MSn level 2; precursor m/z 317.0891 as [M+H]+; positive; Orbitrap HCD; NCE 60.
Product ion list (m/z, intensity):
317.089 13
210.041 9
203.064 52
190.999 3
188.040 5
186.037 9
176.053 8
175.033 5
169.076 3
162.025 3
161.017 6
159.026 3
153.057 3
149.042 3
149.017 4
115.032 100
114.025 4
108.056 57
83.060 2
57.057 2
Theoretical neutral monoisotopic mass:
316.0816
Formula, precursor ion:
C15H17N4S2+
Peak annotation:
203.064 C11H11N2S+; 186.037 C11H8NS+; 175.033 C9H7N2S+; 161.017 C8H5N2S+; 115.032 C4H7N2S+
m/z 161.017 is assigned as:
C8H5N2S+
Loss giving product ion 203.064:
C4H6N2S
Which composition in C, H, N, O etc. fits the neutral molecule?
C15H16N4S2
Calc. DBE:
10
What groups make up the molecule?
thiophene, imidazole, pyrimidine
Give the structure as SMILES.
Cn1ccnc1Sc1ncnc2sc3c(c12)CCCCC3
